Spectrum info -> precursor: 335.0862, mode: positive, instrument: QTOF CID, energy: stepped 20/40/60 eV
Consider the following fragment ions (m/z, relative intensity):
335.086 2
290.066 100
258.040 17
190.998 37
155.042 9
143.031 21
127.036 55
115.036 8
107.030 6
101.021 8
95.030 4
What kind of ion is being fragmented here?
[M+H]+
Formula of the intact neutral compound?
C13H16F2N2O4S
What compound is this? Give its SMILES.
COC1CC(C(N)=O)N(S(=O)(=O)c2cc(F)c(C)cc2F)C1
Identify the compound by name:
(2S,4S)-1-(2,5-difluoro-4-methylbenzenesulfonyl)-4-methoxypyrrolidine-2-carboxamide
